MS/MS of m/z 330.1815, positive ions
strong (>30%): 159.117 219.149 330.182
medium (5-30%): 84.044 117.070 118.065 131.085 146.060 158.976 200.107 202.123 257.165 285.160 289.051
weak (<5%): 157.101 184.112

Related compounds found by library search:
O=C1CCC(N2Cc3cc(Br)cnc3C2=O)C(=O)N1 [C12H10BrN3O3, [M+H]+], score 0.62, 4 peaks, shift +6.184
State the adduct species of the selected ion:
[M+H]+
Which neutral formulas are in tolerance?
C18H23N3O3 (+0.9 ppm), C13H26F3N3OS (-2.0 ppm), C12H29Cl2N5O (-2.1 ppm), C13H24ClN7O (+3.5 ppm); 18 CHNOPSFCl formulas within 5 ppm
Which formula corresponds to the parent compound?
C18H23N3O3
Peak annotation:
285.160 C17H21N2O2+, 257.165 C16H21N2O+, 219.149 C13H19N2O+, 202.123 C13H16NO+, 200.107 C13H14NO+, 159.117 C12H15+, 146.060 C9H8NO+, 118.065 C8H8N+
What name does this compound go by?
Lenalidomide-C5-NH2
SMILES:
C(CCCN)Cc1cccc2c1CN(C1CCC(=O)NC1=O)C2=O
Instrument:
Orbitrap ID-X
Which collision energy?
NCE 20/30/45/60 merged
